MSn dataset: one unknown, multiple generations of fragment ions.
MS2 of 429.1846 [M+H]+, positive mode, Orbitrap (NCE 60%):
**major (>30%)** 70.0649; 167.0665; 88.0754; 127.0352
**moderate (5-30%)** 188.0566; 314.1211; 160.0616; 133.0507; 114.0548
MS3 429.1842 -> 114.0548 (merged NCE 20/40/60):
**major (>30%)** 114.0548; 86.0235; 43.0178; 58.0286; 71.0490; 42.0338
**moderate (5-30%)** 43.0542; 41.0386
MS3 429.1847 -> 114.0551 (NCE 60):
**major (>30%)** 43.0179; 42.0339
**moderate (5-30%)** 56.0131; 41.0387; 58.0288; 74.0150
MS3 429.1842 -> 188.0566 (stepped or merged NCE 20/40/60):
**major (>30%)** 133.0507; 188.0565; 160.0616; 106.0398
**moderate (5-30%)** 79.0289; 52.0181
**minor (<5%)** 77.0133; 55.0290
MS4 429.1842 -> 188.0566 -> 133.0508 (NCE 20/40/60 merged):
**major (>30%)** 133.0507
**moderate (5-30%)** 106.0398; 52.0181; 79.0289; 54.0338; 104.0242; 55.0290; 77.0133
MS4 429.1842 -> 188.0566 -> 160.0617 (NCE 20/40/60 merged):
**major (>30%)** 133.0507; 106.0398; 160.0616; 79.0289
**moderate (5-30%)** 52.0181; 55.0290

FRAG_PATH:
C21H23F2N6O2+ -(C16H15F2N5)-> C5H8NO2+
C21H23F2N6O2+ -(C16H15F2N5)-> C5H8NO2+
C21H23F2N6O2+ -(C13H17F2NO)-> C8H6N5O+ -(C2HNO)-> C6H5N4+
C21H23F2N6O2+ -(C13H17F2NO)-> C8H6N5O+ -(CO)-> C7H6N5+
formula	C21H22F2N6O2
smiles	O=C(Nc1cnn2ccc(N3CCCC3c3cc(F)ccc3F)nc12)N1CCC(O)C1
name	Larotrectinib
